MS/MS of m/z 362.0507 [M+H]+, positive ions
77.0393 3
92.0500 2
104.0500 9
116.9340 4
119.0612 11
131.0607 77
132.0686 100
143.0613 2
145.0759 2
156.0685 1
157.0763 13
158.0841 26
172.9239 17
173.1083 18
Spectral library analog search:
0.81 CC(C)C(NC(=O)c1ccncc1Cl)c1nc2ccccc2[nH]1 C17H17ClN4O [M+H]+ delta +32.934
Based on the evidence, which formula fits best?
C16H16BrN3O2
Which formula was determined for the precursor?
C16H17BrN3O2+
Product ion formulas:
158.0841 C10H10N2+, 132.0686 C8H8N2+, 131.0607 C8H7N2+
Structurally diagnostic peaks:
77.0393 = phenyl
Structure, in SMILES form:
CCCC(NC(=O)c1ccc(Br)o1)c1nc2ccccc2[nH]1
Compound:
N-[1-(1H-1,3-benzodiazol-2-yl)butyl]-5-bromofuran-2-carboxamide
Instrument:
Bruker timsTOF Pro 2
Energy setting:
60 eV
Collision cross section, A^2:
181.2
